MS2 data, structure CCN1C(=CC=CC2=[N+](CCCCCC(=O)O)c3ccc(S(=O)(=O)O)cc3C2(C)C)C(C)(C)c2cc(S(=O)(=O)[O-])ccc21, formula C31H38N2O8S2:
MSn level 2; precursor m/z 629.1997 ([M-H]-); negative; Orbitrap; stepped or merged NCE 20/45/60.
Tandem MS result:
strong (>30%): 276.0687 [C14H14NO3S-] 629.1978 [C31H37N2O8S2-]
medium (5-30%): 79.9570 [O3S-] 222.0223 [C10H8NO3S-] 223.0300 236.0378 [C11H10NO3S-] 237.0455 250.0534 [C12H12NO3S-] 260.0376 [C13H10NO3S-] 261.0453 262.0531 [C13H12NO3S-] 266.0845 [C13H16NO3S-] 350.1050 352.1208 362.1049 419.1423 499.0987 [C24H23N2O6S2-] 519.1944 [C29H31N2O5S-] 599.1511 [C29H31N2O8S2-]
weak (<5%): 549.2408 [C31H37N2O5S-]
